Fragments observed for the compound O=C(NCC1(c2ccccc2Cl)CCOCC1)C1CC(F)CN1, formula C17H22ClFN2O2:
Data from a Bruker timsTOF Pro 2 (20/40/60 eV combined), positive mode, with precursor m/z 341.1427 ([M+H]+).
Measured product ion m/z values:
dominant (above 30% of base peak):
88.0557 [C4H7FN+] 341.1430 [C17H23ClFN2O2+]
intermediate (5-30%):
68.0494 [C4H6N+] 125.0155 [C7H6Cl+] 163.0312 [C10H8Cl+] 165.0466 [C10H10Cl+] 191.0625 [C12H12Cl+] 209.0730 [C12H14ClO+] 226.0995 [C12H17ClNO+]
minor (below 5%):
128.0622 [C10H8+] 129.0698 [C10H9+] 130.0772 [C10H10+] 139.0314 [C8H8Cl+] 156.0935 [C12H12+]
CCS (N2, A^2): 180.2
